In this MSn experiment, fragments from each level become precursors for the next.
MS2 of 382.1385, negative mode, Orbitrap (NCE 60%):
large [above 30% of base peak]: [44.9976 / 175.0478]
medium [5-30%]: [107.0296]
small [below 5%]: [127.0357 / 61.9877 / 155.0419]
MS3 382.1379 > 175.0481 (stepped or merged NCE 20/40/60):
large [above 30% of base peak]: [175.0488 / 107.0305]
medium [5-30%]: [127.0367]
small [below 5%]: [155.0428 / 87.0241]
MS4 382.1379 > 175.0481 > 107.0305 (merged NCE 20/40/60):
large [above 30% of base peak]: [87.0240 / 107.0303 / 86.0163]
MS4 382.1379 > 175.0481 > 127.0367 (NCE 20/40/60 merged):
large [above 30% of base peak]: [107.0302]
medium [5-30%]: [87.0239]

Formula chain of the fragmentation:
C18H19F3N3O3- -(C11H13NO3)-> C7H6F3N2- -(FHN2)-> C7H5F2-
Adduct: [M+HCOO]-. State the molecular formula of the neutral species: C17H18F3N3O. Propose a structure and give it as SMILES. Cc1ccccc1C(=O)NCCn1nc(C(F)(F)F)cc1C1CC1.
